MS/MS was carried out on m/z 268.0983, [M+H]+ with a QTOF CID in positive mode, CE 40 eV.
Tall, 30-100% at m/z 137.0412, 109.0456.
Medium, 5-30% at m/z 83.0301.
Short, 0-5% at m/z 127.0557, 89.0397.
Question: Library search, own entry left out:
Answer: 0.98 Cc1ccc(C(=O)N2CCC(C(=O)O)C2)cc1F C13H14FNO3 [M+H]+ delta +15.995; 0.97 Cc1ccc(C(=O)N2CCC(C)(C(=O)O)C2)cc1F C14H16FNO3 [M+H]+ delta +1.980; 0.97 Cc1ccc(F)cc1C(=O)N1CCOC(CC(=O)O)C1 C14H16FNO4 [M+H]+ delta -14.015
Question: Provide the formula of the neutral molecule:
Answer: C13H14FNO4
Question: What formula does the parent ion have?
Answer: C13H15FNO4+
Question: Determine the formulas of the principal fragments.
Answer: 137.0412 C8H6FO+; 109.0456 C7H6F+
Question: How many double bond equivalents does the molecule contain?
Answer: 7
Question: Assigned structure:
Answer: Cc1ccc(C(=O)N2CCOCC2C(=O)O)cc1F
